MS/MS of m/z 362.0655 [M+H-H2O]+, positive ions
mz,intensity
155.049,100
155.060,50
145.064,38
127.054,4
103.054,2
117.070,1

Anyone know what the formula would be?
C21H17NO2S2
Fragmentation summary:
155.049 C11H7O+, 127.054 C10H7+
Detected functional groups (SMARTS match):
amide, alcohol, benzene ring, thiophene
Compound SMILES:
O=C(NCC(O)(c1ccsc1)c1cccs1)c1cccc2ccccc12
Which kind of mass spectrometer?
Orbitrap ID-X
CE:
60% (normalized)
